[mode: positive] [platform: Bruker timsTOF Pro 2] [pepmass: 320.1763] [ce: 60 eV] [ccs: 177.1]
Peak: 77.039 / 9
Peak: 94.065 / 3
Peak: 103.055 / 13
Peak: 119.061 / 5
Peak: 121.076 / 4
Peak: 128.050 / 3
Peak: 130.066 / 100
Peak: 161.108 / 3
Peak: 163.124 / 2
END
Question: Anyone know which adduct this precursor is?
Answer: [M+H]+
Question: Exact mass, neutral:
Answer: 319.1685
Question: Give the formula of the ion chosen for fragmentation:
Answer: C20H22N3O+
Question: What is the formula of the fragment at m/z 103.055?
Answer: C8H7+
Question: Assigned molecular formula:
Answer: C20H21N3O
Question: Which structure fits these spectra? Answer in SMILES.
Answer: c1ccc2[nH]cc(CC(=O)Nc3ccccc3N3CCCC3)c2c1
